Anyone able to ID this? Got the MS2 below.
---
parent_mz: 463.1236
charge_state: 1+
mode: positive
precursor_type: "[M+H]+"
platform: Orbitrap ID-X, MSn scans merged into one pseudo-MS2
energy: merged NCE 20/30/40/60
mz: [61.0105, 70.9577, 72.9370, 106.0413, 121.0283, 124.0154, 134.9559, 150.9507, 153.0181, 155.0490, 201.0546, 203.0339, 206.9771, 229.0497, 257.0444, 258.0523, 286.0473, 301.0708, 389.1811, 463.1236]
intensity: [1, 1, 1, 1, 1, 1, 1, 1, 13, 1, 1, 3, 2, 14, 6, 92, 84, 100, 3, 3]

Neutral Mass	462.1162
Precursor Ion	C22H23O11+
Fragments	301.0708 C16H13O6+, 286.0473 C15H10O6+, 258.0523 C14H10O5+, 257.0444 C14H9O5+, 153.0181 C7H5O4+
Neutral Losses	C6H10O5 (an anhydrohexose) to 301.0708
Diagnostic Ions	153.0181 = flavonoid A-ring RDA ion (1,3A+)
Formula	C22H22O11
Rdbe	12
Class	Phenylpropanoids and polyketides > Flavonoids
Np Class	Shikimates and Phenylpropanoids / Flavonoids / Flavones
Groups	phenol; alcohol; methoxy; glycoside; benzene ring
Smiles	COc1ccc(-c2cc(=O)c3c(O)cc(OC4OC(CO)C(O)C(O)C4O)cc3o2)cc1O
